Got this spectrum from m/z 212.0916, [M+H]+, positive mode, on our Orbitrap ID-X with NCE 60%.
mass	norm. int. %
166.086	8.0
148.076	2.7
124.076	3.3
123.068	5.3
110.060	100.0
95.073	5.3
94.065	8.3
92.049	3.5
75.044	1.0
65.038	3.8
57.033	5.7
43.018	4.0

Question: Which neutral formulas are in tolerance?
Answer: C8H15F2NOS (+0.4 ppm), C10H13NO4 (-0.6 ppm), C5H14ClN5O2 (+3.4 ppm)
Question: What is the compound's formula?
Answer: C10H13NO4
Question: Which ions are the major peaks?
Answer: 166.086 C9H12NO2+; 110.060 C6H8NO+; 95.073 C6H9N+; 94.065 C6H8N+; 57.033 C3H5O+
Question: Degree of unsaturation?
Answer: 5
Question: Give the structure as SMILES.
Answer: Cc1ccn(CC(C)(O)C(=O)O)c(=O)c1
